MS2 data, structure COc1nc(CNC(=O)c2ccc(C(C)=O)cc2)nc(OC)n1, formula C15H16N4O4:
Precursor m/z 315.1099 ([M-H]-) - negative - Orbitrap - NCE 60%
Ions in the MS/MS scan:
41.9980 = 13 CNO- | 109.9989 = 10 | 119.0495 = 28 C8H7O- | 125.0220 = 5 C4H3N3O2- | 126.0301 = 100 C4H4N3O2- | 153.0410 = 56 C5H5N4O2- | 157.0120 = 5 | 158.0561 = 4 | 180.0281 = 10 C6H4N4O3- | 195.0514 = 5 C7H7N4O3- | 256.0718 = 4 C13H10N3O3-
